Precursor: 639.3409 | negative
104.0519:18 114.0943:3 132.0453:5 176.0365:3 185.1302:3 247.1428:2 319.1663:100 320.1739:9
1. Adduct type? [2M-H]-
2. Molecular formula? C17H24N2O4
3. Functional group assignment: carboxylic acid; urea; benzene ring; piperidine
4. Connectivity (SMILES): CCOCC1CCCN(C(=O)NCc2ccc(C(=O)O)cc2)C1
5. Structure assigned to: 4-({[3-(ethoxymethyl)piperidine-1-carbonyl]amino}methyl)benzoic acid
6. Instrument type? Bruker timsTOF Pro 2
7. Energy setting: stepped 20/40/60 eV
8. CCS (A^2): 252.9
